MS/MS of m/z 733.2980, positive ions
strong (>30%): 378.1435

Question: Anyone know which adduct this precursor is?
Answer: [2M+Na]+
Question: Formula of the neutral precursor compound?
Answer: C19H21N3O4
Question: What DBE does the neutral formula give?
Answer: 11
Question: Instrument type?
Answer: Bruker timsTOF Pro 2
Question: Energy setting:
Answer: 20 eV
Question: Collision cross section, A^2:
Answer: 257.7
